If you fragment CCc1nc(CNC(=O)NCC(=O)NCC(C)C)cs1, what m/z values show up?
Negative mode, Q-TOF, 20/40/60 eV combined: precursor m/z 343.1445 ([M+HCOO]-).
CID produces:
strong (>30%): 129.1029 [C6H13N2O-] 141.0487 [C6H9N2S-] 297.1384 [C13H21N4O2S-]
medium (5-30%): 155.0821 [C7H11N2O2-] 343.1450
weak (<5%): 127.0883 [C6H11N2O-]
Collision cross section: 185.8
